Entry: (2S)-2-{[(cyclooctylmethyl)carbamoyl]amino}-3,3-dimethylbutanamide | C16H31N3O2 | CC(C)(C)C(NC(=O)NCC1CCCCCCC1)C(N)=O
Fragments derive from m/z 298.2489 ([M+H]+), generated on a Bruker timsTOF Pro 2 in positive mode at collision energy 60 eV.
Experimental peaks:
86.0959 100 C5H12N+
69.0700 23 C5H9+
70.0650 10 C4H8N+
71.0742 8 C4H9N+
153.0696 5
148.0549 5
106.0724 4
